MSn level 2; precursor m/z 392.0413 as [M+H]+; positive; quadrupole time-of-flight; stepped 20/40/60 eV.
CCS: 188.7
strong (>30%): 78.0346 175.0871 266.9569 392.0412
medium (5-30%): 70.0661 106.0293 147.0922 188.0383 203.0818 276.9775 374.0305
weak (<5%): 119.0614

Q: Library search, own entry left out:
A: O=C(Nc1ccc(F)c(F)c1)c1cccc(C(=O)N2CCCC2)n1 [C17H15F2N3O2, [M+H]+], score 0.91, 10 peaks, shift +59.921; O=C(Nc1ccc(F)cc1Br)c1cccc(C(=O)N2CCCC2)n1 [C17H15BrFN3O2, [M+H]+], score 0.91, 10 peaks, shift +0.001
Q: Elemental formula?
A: C17H15BrFN3O2
Q: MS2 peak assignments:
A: 203.0818 C11H11N2O2+; 175.0871 C10H11N2O+; 106.0293 C6H4NO+
Q: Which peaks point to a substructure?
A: 70.0661 = pyrrolinium (proline/pyrrolidine immonium)
Q: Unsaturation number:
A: 11
Q: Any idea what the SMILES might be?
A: O=C(Nc1ccc(Br)c(F)c1)c1cccc(C(=O)N2CCCC2)n1
